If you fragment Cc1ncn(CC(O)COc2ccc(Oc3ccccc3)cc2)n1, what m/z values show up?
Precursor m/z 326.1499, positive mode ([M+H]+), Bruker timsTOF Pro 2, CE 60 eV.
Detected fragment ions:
77.0394:16 84.0564:100 91.0551:6 96.0564:29 103.0551:4 107.0500:5 115.0549:35 124.0875:12 127.0546:5 128.0627:14 129.0701:10 131.0498:24 141.0704:25 152.0626:6 157.0656:3 186.0685:3
CCS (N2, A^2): 188.6
